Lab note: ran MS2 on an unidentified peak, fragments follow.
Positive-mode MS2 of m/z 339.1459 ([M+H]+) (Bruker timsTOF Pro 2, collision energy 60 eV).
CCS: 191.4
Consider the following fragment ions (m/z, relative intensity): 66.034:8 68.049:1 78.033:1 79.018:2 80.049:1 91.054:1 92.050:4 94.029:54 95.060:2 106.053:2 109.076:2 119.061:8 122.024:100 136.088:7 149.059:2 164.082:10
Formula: C18H18N4O3
Smiles: n1c(-c2ccco2)cc(NC(=O)c2ccc(OCC3CC3)nc2)n1C
